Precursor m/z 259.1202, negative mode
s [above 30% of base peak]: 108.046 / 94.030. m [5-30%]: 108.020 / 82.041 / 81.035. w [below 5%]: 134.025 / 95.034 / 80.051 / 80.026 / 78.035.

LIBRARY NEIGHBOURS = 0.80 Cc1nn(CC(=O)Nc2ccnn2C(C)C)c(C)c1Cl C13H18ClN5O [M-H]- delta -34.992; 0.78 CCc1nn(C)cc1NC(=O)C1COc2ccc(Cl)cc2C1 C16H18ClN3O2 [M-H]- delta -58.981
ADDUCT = [M-H]-
NEUTRAL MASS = 260.1273
CANDIDATE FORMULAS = C13H16N4O2 (+0.6 ppm), C13H24OS2 (+2.4 ppm), C8H19F3N4S (-3.0 ppm), C8H16F4N4O (+5.6 ppm); 12 CHNOPSFCl formulas within 10 ppm
FORMULA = C13H16N4O2
PRECURSOR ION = C13H15N4O2-
SMILES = C(C(=O)Nc1ccnn1C(C)C)n1ccccc1=O
INSTRUMENT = Bruker timsTOF Pro 2
COLLISION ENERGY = 40 eV
CCS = 162.8
